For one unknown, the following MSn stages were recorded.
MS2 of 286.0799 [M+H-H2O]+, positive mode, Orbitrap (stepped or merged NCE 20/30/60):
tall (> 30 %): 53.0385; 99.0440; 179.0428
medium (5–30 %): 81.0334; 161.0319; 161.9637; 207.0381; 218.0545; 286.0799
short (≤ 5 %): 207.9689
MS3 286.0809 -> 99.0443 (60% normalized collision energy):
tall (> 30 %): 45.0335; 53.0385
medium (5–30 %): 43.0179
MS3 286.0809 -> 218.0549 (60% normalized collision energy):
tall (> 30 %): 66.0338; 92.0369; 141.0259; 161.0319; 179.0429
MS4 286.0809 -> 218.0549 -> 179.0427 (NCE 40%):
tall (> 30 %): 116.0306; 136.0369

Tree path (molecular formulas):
C12H11F3N3O2+ -(C7H4F3N3)-> C5H7O2+
Which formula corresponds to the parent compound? C12H12F3N3O3
Structure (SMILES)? Cc1cc(C(F)(F)F)nc(C(=O)NCC2(C(=O)O)CC2)n1
